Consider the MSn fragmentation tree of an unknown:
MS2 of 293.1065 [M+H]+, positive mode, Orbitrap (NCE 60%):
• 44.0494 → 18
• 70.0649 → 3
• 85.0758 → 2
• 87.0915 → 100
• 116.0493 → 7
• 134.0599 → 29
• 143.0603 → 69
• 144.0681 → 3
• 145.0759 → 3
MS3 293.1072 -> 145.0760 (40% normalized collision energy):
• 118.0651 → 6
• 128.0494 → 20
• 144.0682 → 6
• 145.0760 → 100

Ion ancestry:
C13H17N4O2S+ -(C4H8N2O2S)-> C9H9N2+
Q: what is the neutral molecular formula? C13H16N4O2S
SMILES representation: O=S(=O)(Nc1cccc2cccnc12)N1CCNCC1
